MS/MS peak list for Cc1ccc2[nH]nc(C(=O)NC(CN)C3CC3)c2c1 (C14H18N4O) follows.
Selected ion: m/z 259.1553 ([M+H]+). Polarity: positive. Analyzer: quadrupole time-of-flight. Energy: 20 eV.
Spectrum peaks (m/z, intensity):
mass/charge	relative abundance	Ion
84.0818	15	C5H10N+
158.0721	9	C9H8N3+
159.0559	96	C9H7N2O+
176.0828	3	C9H10N3O+
188.0827	2	C10H10N3O+
225.1039	2	C14H13N2O+
242.1298	100	C14H16N3O+
259.1559	3	C14H19N4O+
